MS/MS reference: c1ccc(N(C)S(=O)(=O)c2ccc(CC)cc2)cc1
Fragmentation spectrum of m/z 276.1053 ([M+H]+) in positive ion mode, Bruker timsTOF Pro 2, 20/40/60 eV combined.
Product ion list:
[77.039,14] <C6H5+> | [93.059,3] <C6H7N+> | [106.066,68] <C7H8N+> | [107.073,100] <C7H9N+>
